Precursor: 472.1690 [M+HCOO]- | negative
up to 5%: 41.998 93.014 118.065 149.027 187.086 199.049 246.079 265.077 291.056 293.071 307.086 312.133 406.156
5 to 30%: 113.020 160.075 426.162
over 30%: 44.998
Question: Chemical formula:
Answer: C23H23F2N3O3
Question: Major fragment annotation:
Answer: 426.162 C23H22F2N3O3-
Question: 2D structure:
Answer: CC(=O)Nc1ccc2c(c1)CN(C(=O)c1c(F)cccc1F)C(C(=O)N1CCCC1)C2
Question: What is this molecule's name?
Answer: N-[2-(2,6-DIFLUOROBENZOYL)-3-(PYRROLIDINE-1-CARBONYL)-1,2,3,4-TETRAHYDROISOQUINOLIN-7-YL]ACETAMIDE
Question: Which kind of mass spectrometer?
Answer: Orbitrap ID-X
Question: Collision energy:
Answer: merged NCE 15/20/60
